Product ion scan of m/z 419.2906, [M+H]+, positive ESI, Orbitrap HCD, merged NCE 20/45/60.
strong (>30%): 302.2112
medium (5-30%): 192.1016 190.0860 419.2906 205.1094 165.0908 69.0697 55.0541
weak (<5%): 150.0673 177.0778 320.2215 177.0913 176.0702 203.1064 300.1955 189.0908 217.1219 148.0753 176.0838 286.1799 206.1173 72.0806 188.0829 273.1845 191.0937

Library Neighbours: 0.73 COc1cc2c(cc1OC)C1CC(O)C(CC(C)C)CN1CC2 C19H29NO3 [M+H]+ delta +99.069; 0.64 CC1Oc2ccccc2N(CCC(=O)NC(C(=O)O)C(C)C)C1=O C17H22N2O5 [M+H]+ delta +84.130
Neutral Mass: 418.2832
Formula: C24H38N2O4
Fragments: 302.2112 C19H28NO2+; 192.1016 C11H14NO2+; 190.0860 C11H12NO2+
Class: Carboxylic acids and derivatives
Name: Valbenazine
Smiles: COc1cc2c(cc1OC)C1CC(OC(=O)C(N)C(C)C)C(CC(C)C)CN1CC2
